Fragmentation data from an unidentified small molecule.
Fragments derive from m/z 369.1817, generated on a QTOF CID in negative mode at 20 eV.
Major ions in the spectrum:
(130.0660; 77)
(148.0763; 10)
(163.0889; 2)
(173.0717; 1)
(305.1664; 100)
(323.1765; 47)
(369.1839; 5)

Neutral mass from [M+HCOO]-: 369.1817 - 44.9982 = 324.1835 Da.
Accurate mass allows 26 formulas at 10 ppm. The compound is C20H24N2O2 (-0.9 ppm, 10 rings plus double bonds).
Explaining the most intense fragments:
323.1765 C20H23N2O2-, loss of formic acid from the adduct (CH2O2)
305.1664 C20H21N2O-, loss of CH4O3
148.0763 C9H10NO-, loss of C12H15NO3
130.0660 C9H8N-, loss of C12H17NO4
Bond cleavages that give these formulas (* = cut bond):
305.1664 *C1Cc2ccccc2C1NC(=O)NCCc1ccc(C)cc1C
148.0763 *NC1c2ccccc2CC1O
130.0660 *NC1c2ccccc2CC1*
Confirmed: Cc1ccc(CCNC(=O)NC2c3ccccc3CC2O)c(C)c1 (C20H24N2O2).
